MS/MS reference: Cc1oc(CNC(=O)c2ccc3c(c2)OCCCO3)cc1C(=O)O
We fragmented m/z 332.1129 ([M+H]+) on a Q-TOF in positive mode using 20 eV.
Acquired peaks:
121.0295 5
139.0394 92
151.0759 2
177.0553 100
194.0817 25
206.0818 8
